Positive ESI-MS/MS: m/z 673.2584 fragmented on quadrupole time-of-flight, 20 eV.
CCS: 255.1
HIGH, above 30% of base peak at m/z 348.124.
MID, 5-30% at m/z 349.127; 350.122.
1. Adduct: [2M+Na]+
2. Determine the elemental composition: C16H23NO4S
3. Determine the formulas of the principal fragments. 348.124 C16H23NNaO4S+
